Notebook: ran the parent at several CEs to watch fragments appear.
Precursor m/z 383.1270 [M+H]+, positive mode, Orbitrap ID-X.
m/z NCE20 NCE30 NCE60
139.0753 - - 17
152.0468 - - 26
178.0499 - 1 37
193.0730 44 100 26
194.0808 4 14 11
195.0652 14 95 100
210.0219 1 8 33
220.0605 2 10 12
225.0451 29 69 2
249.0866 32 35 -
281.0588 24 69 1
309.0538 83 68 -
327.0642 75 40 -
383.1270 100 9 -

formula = C17H22N2O6S
smiles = CCCCOC(=O)CSc1nnc(-c2cc(OC)c(OC)c(OC)c2)o1
